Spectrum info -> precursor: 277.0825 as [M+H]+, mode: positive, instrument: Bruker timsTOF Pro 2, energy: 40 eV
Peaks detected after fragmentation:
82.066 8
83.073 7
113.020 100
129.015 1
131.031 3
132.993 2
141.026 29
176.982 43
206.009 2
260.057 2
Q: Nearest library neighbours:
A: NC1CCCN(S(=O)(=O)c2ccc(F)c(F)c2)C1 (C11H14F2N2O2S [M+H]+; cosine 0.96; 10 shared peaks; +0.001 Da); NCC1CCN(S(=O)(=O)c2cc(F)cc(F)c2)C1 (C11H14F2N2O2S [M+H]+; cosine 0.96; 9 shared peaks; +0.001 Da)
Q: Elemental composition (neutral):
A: C11H14F2N2O2S
Q: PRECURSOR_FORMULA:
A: C11H15F2N2O2S+
Q: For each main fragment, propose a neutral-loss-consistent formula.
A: 176.982 C6H3F2O2S+, 113.020 C6H3F2+, 82.066 C5H8N+
Q: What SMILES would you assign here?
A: NCC1CCN(S(=O)(=O)c2ccc(F)c(F)c2)C1
